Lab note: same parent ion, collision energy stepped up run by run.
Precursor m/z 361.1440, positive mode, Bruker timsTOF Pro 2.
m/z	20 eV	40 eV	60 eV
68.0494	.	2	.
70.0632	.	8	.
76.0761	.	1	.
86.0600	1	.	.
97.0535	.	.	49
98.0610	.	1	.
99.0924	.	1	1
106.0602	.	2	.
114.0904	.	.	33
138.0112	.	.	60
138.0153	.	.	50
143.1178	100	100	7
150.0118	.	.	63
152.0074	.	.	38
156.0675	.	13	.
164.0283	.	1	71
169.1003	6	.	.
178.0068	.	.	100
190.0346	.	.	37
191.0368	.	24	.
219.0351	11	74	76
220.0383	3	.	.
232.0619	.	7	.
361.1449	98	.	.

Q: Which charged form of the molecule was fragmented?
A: [M+H]+
Q: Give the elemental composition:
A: C18H21ClN4O2
Q: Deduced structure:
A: C12CN(C(=O)c3nc(-c4cccc(Cl)c4)[nH]c3C)CC1OCCN2C
